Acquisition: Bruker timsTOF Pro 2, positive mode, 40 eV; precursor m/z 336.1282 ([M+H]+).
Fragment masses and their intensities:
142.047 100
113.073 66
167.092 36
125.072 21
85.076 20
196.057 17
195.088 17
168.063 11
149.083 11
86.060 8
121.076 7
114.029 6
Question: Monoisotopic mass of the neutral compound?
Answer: 335.1194
Question: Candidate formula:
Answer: C15H15F2N5O2
Question: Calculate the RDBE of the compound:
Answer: 10
Question: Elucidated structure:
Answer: Cc1c(NC(=O)C2CC(=O)N(c3cc(F)cc(F)c3)C2)nnn1C
